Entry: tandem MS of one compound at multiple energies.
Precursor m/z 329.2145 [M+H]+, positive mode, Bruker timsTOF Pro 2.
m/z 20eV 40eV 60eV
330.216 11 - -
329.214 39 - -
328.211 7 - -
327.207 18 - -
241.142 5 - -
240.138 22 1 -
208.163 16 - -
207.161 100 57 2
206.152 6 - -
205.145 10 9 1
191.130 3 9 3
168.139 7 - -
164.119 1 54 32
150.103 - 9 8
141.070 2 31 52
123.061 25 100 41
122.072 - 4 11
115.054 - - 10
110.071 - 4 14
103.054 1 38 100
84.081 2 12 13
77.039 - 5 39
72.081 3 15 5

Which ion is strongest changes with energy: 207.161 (C11H19N4+) at the low end, 103.054 (C8H7+) at the high end.
Molecular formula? C19H25FN4. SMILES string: CC(c1ccc(F)cc1)N1CCN(c2cc(C3(C)CC3)n[nH]2)CC1.
